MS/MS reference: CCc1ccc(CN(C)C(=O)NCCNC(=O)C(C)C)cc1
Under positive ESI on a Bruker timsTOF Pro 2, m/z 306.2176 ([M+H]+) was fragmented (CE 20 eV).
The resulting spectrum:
87.0554 16 C3H7N2O+
91.0546 2 C7H7+
113.1073 2 C6H13N2+
114.0920 4 C6H12NO+
119.0859 100 C9H11+
131.1184 2 C6H15N2O+
150.1284 32 C10H16N+
157.0978 16 C7H13N2O2+
188.1397 3 C8H18N3O2+
205.1343 2 C12H17N2O+
219.1497 2 C13H19N2O+
249.1965 10
275.1755 2 C16H23N2O2+
306.2183 4 C17H28N3O2+
Ion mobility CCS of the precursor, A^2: 180.7
